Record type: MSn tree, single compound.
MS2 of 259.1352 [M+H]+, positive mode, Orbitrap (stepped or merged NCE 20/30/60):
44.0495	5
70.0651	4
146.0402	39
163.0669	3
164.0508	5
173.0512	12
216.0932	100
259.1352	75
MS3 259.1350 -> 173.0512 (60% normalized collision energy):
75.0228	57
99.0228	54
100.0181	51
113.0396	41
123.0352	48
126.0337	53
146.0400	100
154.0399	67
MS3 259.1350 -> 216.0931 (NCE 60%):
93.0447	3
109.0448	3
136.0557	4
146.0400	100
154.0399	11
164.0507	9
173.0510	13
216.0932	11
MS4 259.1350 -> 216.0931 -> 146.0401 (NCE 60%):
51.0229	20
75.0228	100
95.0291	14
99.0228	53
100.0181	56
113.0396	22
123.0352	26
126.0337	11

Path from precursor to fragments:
C14H16FN4+ -(C4H10N2)-> C10H6FN2+
C14H16FN4+ -(C2H5N)-> C12H11FN3+
Q: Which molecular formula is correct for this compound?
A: C14H15FN4
Q: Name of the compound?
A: 2-(4-fluorophenyl)-6-(piperazin-1-yl)pyrazine
Q: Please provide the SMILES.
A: Fc1ccc(-c2cncc(N3CCNCC3)n2)cc1
